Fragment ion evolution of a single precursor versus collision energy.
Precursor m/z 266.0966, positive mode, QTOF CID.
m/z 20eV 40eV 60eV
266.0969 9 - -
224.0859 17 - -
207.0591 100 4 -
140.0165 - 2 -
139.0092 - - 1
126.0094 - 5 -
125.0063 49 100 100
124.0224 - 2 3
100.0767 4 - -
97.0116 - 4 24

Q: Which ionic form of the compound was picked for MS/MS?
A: [M+H]+
Q: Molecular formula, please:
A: C12H15N3O2S
Q: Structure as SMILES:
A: c1(C(C)(C)NC(C)=O)noc(-c2ccc(C)s2)n1
